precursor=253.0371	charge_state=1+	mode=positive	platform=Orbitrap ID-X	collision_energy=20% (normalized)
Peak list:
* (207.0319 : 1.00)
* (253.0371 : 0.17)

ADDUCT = [M+H]+
NEUTRAL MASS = 252.0302
FORMULA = C11H9ClN2O3
FRAGMENTS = 207.0319 C10H8ClN2O+
RDBE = 8
SMILES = O=C(O)CC1=NN(c2cccc(Cl)c2)C(=O)C1
